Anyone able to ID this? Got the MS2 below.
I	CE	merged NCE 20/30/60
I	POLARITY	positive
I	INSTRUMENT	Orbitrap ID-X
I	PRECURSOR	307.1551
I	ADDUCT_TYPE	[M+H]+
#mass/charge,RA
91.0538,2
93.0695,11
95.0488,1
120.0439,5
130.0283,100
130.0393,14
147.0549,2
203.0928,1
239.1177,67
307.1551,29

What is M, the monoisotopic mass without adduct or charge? 306.1481. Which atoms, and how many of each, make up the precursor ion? C18H19N4O+. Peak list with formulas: 239.1177 C15H15N2O+; 130.0283 C8H4NO+; 120.0439 C7H6NO+; 93.0695 C7H9+. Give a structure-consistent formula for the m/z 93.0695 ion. C7H9+. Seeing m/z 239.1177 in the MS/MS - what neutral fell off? C3H4N2. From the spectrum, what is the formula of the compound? C18H18N4O. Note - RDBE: 12. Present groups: amide, nitrile, benzene ring, piperidine, pyrrolidine, pyrazole. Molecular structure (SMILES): N#Cc1cccc(C(=O)N2C3CCC2CC(n2cccn2)C3)c1.
